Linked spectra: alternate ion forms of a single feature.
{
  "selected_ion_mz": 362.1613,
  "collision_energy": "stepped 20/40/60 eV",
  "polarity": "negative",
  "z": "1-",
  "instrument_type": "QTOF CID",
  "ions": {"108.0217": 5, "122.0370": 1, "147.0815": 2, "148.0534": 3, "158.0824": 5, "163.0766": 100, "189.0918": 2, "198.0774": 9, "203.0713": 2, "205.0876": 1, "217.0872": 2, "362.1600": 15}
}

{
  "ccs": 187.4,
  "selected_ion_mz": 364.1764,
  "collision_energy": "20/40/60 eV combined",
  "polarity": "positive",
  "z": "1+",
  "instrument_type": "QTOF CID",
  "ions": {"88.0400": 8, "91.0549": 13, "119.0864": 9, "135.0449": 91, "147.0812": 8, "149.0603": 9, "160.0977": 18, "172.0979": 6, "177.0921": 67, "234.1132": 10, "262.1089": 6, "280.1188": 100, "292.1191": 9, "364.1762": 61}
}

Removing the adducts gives 363.1686 from 362.1613 as [M-H]-; 363.1691 from 364.1764 as [M+H]+.
formula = C19H25NO6
fragments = from the [M+H]+ precursor, 280.1188 C14H18NO5+; 177.0921 C11H13O2+; 160.0977 C7H14NO3+; 135.0449 C8H7O2+; 91.0549 C7H7+
smiles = CC1(C)Cc2cccc(OCC(=O)N(CC(=O)O)C3CCOCC3)c2O1
